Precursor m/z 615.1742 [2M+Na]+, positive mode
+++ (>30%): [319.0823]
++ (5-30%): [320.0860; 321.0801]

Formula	C14H17ClN2O3
Instrument	Bruker timsTOF Pro 2
Collision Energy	40 eV
Ccs	227.0
